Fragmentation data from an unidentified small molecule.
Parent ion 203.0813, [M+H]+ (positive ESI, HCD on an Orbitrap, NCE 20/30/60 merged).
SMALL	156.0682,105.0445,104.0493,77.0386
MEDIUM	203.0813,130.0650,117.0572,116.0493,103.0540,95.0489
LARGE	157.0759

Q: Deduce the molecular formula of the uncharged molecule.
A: C11H10N2O2
Q: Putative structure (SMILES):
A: c1ccccc1-n1ccc(CC(=O)O)n1
